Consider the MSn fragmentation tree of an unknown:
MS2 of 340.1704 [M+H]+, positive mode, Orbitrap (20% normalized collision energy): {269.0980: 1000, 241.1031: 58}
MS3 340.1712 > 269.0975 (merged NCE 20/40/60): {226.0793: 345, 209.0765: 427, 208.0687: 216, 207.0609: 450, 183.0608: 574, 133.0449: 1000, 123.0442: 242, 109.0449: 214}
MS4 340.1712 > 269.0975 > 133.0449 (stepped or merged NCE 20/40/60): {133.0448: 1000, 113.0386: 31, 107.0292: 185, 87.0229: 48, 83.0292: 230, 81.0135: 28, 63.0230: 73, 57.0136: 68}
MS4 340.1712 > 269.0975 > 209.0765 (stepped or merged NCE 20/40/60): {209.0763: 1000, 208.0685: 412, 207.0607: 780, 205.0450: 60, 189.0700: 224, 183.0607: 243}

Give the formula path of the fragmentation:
C21H23FNO2+ -(C4H9N)-> C17H14FO2+ -(C8H8O2)-> C9H6F+
C21H23FNO2+ -(C4H9N)-> C17H14FO2+ -(C2H4O2)-> C15H10F+
Based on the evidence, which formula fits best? C21H22FNO2. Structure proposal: COc1ccc2c(c1)C(c1ccc(F)cc1)=C(CN1CCCC1)CO2.
